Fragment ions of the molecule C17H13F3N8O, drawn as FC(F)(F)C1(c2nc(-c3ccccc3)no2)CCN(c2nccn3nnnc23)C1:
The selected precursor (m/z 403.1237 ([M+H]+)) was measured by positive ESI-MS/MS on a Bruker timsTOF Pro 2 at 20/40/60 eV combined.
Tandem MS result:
30-100%:
121.052 189.058 229.070 255.074
5-30%:
137.022 145.041 209.064 257.065
